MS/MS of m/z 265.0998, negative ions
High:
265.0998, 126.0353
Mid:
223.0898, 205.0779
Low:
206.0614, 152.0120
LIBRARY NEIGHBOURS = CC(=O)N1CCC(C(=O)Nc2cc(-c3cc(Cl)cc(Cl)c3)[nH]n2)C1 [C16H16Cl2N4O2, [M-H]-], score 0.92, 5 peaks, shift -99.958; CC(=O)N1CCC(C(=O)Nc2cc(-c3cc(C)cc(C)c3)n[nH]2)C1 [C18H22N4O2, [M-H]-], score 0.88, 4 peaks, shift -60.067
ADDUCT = [M-H]-
FORMULA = C13H15FN2O3
PRECURSOR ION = C13H14FN2O3-
FRAGMENTS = 223.0898 C11H12FN2O2-, 205.0779 C11H10FN2O-
SMILES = C1C(C(=O)Nc2cccc(F)c2O)CCN1C(C)=O
INSTRUMENT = Bruker timsTOF Pro 2
COLLISION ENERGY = 20 eV
CCS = 161.3
